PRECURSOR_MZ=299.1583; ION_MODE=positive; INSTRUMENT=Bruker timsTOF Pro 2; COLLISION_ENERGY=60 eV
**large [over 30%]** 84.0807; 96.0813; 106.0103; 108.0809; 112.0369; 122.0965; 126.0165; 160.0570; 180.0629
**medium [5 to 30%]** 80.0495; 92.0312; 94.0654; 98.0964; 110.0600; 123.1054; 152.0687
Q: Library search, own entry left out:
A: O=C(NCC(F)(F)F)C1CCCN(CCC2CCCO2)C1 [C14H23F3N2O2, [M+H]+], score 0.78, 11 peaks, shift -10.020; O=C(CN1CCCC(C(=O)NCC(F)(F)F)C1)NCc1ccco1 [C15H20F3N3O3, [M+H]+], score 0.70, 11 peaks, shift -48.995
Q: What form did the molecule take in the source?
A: [M+H]+
Q: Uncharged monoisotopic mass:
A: 298.1504
Q: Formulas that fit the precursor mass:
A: C12H21F3N2O3 (+2.0 ppm), C10H18N8O3 (+2.8 ppm), C20H23Cl (+7.4 ppm), C18H19FN2O (+9.7 ppm); 26 CHNOPSFCl formulas within 10 ppm
Q: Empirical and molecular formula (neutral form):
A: C12H21F3N2O3
Q: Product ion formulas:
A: 180.0629 C7H9F3NO+, 160.0570 C7H8F2NO+, 126.0165 C3H3F3NO+, 122.0965 C8H12N+, 112.0369 C3H5F3N+, 106.0103 C3H2F2NO+, 96.0813 C6H10N+, 84.0807 C5H10N+
Q: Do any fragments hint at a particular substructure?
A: 84.0807 = tetrahydropyridinium (piperidine type)
Q: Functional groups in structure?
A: amide; alcohol; methoxy; tertiary amine; piperidine; trifluoromethyl
Q: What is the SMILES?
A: COCC(O)CN1CCCC(C(=O)NCC(F)(F)F)C1
